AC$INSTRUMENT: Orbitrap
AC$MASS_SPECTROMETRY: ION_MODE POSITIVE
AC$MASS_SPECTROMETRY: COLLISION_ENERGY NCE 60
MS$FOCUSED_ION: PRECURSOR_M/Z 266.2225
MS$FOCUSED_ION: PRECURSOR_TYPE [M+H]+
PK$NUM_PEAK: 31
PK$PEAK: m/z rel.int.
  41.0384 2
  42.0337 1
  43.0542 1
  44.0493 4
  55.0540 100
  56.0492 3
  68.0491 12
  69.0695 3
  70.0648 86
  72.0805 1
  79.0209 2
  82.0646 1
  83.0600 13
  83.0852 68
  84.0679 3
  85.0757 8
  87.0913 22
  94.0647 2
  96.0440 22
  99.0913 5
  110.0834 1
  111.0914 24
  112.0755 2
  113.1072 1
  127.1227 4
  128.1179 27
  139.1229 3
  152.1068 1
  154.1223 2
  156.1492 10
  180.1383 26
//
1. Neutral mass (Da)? 265.2154
2. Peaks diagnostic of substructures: 70.0648 = pyrrolinium (proline/pyrrolidine immonium)
3. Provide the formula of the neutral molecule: C15H27N3O
4. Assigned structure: O=C(CC1CCCC1)N1CCC(N2CCNCC2)C1
